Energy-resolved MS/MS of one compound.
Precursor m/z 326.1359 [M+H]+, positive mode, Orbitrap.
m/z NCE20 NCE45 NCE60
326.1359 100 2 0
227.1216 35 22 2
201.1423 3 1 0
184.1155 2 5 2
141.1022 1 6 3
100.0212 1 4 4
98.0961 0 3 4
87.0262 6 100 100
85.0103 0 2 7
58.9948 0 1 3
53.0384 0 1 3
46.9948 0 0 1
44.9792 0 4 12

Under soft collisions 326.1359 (C15H24N3OS2+) leads; under hard collisions 87.0262 (C4H7S+) leads.
fragments: 227.1216 C11H19N2OS+; 87.0262 C4H7S+; 44.9792 CHS+
formula: C15H23N3OS2
smiles: C1CC(CNC(=O)Nc2cccs2)CCN1C1CCSC1
